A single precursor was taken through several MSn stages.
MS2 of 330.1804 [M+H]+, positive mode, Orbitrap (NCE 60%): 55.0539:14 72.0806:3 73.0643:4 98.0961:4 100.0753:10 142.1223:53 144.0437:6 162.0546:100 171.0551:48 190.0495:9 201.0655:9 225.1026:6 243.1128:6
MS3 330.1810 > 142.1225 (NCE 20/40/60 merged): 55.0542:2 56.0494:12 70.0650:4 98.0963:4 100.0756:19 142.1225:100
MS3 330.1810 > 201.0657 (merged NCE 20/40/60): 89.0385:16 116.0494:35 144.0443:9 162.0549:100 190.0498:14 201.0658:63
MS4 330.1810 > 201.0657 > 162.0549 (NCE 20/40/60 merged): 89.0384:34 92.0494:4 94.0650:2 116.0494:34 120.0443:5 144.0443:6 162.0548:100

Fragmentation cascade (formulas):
C18H24N3O3+ -(C10H8N2O2)-> C8H16NO+
C18H24N3O3+ -(C7H15NO)-> C11H9N2O2+ -(C2HN)-> C9H8NO2+
Which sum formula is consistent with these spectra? C18H23N3O3
SMILES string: O=C(NCCCCN1CCOCC1)c1cc(=O)c2ccccc2[nH]1
